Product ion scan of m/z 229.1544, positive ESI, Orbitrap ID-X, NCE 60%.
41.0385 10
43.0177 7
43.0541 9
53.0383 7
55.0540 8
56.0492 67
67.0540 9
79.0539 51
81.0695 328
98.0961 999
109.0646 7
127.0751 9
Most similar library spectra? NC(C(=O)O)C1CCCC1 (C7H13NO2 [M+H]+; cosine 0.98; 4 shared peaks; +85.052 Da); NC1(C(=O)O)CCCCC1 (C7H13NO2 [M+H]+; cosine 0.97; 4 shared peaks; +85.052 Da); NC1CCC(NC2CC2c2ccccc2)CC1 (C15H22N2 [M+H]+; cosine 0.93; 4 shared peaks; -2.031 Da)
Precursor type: [M+H]+
Which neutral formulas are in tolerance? C11H20N2O3 (-1.2 ppm)
Top-ranked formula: C11H20N2O3
Which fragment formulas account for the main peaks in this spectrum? 98.0961 C6H12N+, 81.0695 C6H9+, 56.0492 C3H6N+
Double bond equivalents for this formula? 3
Give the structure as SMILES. CC(C)NC(=O)NC1(C(=O)O)CCCCC1
